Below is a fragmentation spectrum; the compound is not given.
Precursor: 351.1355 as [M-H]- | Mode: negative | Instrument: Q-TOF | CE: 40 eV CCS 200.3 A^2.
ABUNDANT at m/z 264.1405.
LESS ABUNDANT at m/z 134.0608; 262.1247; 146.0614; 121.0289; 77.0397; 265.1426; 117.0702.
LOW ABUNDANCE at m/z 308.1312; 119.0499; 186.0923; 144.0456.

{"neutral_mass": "352.1423", "precursor_ion": "C20H19N2O4-", "fragments": "264.1405 C18H18NO-, 262.1247 C18H16NO-, 146.0614 C9H8NO-, 134.0608 C8H8NO-, 121.0289 C7H5O2-", "formula": "C20H20N2O4", "rdbe": "12", "groups": "carboxylic acid; amide; benzene ring; piperidine", "smiles": "NC(=O)C1(c2ccccc2)CCN(C(=O)c2ccc(C(=O)O)cc2)CC1"}
